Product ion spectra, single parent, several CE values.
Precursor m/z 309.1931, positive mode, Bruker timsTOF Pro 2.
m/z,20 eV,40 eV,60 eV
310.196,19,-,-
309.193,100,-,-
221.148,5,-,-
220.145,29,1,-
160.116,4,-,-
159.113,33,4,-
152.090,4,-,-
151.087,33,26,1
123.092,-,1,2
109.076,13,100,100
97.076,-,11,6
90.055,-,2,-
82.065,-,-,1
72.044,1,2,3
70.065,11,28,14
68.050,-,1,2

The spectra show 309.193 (C15H25N4O3+) as the strongest signal at low energy, with 109.076 (C6H9N2+) taking its place at high energy.
1. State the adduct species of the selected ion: [M+H]+
2. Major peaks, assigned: 220.145 C12H18N3O+; 159.113 C7H15N2O2+; 151.087 C8H11N2O+; 109.076 C6H9N2+; 97.076 C5H9N2+; 70.065 C4H8N+
3. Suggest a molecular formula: C15H24N4O3
4. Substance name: 1-[3-(1,5-dimethyl-1H-pyrazol-4-yl)propanoyl]pyrrolidin-3-yl N,N-dimethylcarbamate
5. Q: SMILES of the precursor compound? Cc1c(CCC(=O)N2CCC(OC(=O)N(C)C)C2)cnn1C
